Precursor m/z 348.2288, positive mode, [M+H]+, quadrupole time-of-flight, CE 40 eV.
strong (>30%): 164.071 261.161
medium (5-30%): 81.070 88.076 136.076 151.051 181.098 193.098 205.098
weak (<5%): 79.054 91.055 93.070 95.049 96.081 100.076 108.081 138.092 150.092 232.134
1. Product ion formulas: 261.161 C15H21N2O2+, 193.098 C10H13N2O2+, 164.071 C9H10NO2+
2. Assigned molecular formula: C19H29N3O3
3. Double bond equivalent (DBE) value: 7
4. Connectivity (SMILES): c1c(C(=O)N2CCC(C)(N3CCOCC3)CC2)cc(C(C)C)nc1O
5. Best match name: 4-[4-methyl-4-(morpholin-4-yl)piperidine-1-carbonyl]-6-(propan-2-yl)pyridin-2-ol
